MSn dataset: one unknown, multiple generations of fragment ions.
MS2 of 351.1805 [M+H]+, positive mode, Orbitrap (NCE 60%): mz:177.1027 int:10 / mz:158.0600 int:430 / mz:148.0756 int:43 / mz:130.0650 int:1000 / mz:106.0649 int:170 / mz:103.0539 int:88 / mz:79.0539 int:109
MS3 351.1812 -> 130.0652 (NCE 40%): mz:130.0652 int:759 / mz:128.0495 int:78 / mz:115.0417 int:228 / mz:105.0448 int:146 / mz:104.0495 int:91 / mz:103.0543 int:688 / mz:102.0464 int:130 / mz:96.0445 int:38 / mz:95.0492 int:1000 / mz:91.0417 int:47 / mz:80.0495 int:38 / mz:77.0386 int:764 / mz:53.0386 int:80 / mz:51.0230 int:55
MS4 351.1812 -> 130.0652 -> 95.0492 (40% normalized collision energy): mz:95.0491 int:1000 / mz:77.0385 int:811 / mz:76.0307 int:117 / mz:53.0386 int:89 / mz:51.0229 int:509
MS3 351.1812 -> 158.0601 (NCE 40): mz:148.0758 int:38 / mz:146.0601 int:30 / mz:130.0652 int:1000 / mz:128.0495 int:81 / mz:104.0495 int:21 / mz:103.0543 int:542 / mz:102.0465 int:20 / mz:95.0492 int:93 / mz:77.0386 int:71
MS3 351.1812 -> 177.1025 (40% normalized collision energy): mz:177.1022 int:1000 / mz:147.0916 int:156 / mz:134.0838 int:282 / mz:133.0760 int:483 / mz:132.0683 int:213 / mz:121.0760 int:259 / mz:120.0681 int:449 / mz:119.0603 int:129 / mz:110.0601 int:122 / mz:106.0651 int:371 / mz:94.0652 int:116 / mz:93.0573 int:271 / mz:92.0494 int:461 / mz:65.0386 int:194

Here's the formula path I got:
C20H23N4O2+ -(C11H15N3O2)-> C9H8N+
C20H23N4O2+ -(C10H15N3O)-> C10H8NO+
C20H23N4O2+ -(C10H10N2O)-> C10H13N2O+
1. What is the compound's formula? C20H22N4O2
2. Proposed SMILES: Cc1cc2ccc(C(=O)NCc3cccc(N4CCOCC4)n3)cn2c1
